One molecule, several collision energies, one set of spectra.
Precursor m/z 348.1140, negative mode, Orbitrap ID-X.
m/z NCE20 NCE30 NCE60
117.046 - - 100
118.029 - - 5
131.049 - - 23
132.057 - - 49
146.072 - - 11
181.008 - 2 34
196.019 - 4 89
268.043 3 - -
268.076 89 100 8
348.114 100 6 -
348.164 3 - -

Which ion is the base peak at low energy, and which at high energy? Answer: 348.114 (C15H18N5O3S-) and 117.046 (C7H5N2-), respectively.
Which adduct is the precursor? [M-H]-
Major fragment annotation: 268.076 C11H14N3O3S-; 196.019 C7H6N3O2S-; 181.008 C7H5N2O2S-; 117.046 C7H5N2-
Proposed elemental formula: C15H19N5O3S
In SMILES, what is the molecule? CC(C)(O)CNS(=O)(=O)c1ccc(C#N)cc1NCc1ccn[nH]1
